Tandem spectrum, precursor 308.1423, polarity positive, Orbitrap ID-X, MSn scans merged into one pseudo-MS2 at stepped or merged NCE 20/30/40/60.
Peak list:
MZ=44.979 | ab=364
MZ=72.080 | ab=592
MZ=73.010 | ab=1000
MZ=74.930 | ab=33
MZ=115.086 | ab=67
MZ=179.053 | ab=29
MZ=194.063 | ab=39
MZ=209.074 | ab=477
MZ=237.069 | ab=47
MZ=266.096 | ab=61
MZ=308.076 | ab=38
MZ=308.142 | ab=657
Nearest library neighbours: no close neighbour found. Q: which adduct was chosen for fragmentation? [M+H]+. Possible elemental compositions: C15H21N3O2S (-1.4 ppm), C10H21F4N3OS (+2.9 ppm), C15H18F5N (-3.0 ppm); 15 CHNOPSFCl formulas within 5 ppm. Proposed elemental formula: C15H21N3O2S. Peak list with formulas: 266.096 C12H16N3O2S+, 237.069 C11H13N2O2S+, 209.074 C10H13N2OS+, 72.080 C4H10N+, 44.979 CHS+. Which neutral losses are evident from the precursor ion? C3H6 (propene) to 266.096. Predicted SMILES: CCCN1CNC(=S)N(c2ccc(C(=O)OCC)cc2)C1.
